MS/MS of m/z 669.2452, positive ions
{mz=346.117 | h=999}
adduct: [2M+Na]+
formula: C18H17N3O3
fragments: 346.117 C18H17N3NaO3+
instrument: Bruker timsTOF Pro 2
collision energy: 20 eV
ccs: 239.8
